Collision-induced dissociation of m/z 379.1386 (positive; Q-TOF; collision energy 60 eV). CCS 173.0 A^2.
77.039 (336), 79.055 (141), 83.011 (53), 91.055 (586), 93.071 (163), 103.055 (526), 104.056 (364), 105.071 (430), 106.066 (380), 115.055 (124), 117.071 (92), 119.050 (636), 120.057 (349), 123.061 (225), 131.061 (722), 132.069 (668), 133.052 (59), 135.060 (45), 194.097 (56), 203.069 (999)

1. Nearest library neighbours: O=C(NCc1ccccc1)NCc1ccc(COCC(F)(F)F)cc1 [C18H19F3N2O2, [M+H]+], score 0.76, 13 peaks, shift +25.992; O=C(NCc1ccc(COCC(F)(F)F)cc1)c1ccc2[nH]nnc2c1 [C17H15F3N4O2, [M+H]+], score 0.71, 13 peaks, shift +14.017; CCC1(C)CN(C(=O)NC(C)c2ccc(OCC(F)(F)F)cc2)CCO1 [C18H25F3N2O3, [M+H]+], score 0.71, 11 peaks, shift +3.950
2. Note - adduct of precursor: [M+H]+
3. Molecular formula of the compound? C18H17F3N4O2
4. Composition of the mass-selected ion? C18H18F3N4O2+
5. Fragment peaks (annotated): 203.069 C10H10F3O+, 115.055 C9H7+, 83.011 C2H2F3+, 77.039 C3H6FO+
6. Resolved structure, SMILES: O=C(Cn1nnc2ccccc21)NCc1ccc(COCC(F)(F)F)cc1
